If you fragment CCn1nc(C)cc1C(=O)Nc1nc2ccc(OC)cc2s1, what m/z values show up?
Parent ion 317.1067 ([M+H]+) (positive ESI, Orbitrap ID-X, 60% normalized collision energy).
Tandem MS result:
STRONG (over 30%):
127.0499 109.0393 [C5H5N2O+] 137.0707 [C7H9N2O+]
MEDIUM (5 to 30%):
53.0383 207.0224 [C9H7N2O2S+] 191.9989 [C8H4N2O2S+] 83.0601 [C4H7N2+]
WEAK (up to 5%):
109.0757 [C6H9N2+] 54.0336 179.0274 [C8H7N2OS+] 111.0914 [C6H11N2+] 164.0037 [C7H4N2OS+]
